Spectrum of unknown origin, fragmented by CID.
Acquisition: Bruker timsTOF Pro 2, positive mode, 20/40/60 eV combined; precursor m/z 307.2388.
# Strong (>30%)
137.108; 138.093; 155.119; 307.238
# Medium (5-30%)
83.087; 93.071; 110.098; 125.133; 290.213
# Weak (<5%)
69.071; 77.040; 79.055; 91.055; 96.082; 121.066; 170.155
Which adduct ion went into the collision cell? [M+H]+. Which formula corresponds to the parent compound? C18H30N2O2. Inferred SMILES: CC1CC(C(=O)NC2CCC(=O)NC2C2CC2)CC(C)(C)C1. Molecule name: N-(2-cyclopropyl-6-oxopiperidin-3-yl)-3,3,5-trimethylcyclohexane-1-carboxamide.
